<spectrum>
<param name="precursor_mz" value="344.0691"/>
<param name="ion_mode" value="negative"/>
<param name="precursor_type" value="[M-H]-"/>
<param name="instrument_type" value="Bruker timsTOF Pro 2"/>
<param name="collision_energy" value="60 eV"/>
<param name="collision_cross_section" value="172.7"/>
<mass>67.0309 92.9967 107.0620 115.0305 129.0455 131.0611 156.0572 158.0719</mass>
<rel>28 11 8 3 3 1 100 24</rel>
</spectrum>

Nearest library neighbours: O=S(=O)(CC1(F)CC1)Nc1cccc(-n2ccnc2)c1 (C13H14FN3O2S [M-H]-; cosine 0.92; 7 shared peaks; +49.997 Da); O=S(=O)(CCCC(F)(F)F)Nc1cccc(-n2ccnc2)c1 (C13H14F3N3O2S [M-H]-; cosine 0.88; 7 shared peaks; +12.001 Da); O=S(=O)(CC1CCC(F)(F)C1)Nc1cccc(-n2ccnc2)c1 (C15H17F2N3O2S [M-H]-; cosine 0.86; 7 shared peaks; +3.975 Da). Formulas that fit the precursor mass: C14H14F3N3O2S (+1.4 ppm), C11H16ClN7O2S (-3.2 ppm), C13H12N7O3P (+7.1 ppm), C16H13ClFN5O (-8.4 ppm); 97 CHNOPSFCl formulas within 10 ppm. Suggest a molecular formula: C14H14F3N3O2S. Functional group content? aniline nitrogen, sulfonamide, benzene ring, imidazole, trifluoromethyl. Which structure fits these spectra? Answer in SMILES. O=S(=O)(CC1(C(F)(F)F)CC1)Nc1cccc(-n2ccnc2)c1.
